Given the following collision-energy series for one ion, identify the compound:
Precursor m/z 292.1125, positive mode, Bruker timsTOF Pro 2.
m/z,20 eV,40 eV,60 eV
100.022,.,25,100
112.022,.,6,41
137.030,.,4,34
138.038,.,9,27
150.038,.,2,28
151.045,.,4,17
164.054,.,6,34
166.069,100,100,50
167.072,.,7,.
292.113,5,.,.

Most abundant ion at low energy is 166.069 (C9H12NS+); at high energy it is 100.022 (C4H6NS+).
Which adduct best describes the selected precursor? [M+H]+. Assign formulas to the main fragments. 166.069 C9H12NS+, 164.054 C9H10NS+, 151.045 C8H9NS+, 150.038 C8H8NS+, 138.038 C7H8NS+, 137.030 C7H7NS+, 112.022 C5H6NS+, 100.022 C4H6NS+. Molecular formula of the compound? C14H17N3O2S. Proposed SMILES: Cc1cc(C(=O)NC2(c3nc(C)cs3)CCCC2)on1.
